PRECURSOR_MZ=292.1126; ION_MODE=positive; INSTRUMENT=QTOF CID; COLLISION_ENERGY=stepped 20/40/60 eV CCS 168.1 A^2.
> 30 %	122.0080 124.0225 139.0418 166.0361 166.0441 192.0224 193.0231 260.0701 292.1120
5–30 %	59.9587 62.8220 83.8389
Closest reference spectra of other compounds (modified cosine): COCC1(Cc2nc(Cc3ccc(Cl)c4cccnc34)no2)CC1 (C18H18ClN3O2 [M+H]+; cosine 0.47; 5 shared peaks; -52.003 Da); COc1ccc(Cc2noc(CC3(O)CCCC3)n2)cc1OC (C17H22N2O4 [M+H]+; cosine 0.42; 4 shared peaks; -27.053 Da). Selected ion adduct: [M+H]+. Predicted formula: C14H17N3O2S. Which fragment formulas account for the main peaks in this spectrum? 192.0224 C8H6N3OS+; 166.0441 C7H8N3S+. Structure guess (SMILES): CCC1OCCC1C(=O)Nc1nc(-c2ccc[nH]2)cs1.
